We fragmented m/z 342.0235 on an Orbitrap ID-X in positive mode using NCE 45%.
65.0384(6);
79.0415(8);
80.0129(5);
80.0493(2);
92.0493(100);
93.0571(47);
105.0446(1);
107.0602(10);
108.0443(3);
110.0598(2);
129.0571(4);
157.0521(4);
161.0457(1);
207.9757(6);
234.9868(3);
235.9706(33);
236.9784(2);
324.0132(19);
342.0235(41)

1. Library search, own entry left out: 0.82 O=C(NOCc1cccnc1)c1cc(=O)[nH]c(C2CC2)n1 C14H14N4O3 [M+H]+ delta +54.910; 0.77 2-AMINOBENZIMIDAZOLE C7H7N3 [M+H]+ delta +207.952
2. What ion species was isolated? [M+H]+
3. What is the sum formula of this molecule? C16H12BrN3O
4. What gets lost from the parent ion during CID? H2O (water) to 324.0132
5. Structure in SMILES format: O=c1ccc(-c2cccc(Br)c2)nn1Cc1cccnc1
